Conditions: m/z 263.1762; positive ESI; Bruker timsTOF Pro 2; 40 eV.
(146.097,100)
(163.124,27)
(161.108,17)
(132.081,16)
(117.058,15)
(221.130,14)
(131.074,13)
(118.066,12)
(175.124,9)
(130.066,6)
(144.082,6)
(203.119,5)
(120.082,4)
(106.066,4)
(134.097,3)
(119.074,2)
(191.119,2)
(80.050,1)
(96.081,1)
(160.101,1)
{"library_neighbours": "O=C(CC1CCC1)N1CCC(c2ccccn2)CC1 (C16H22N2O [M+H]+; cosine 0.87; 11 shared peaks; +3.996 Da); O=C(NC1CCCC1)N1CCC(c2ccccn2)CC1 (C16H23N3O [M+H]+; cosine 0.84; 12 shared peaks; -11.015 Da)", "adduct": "[M+H]+", "formula": "C15H22N2O2", "smiles": "CC(C)OCC(=O)N1CCC(c2ccccn2)CC1", "name": "2-(propan-2-yloxy)-1-[4-(pyridin-2-yl)piperidin-1-yl]ethan-1-one"}
